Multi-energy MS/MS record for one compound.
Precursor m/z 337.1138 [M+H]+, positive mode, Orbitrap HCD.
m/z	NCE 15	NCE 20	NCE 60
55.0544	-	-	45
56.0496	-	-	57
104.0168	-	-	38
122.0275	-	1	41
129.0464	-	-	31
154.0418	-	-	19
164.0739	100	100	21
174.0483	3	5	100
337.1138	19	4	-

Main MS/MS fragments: 164.0739 C6H14NO2S+; 122.0275 C3H8NO2S+; 104.0168 C3H6NOS+; 56.0496 C3H6N+; 55.0544 C4H7+. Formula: C12H18F2N4O3S. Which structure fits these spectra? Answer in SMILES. CC1CCN(C(=O)Nc2cnn(CC(F)F)c2)CCS1(=O)=O.
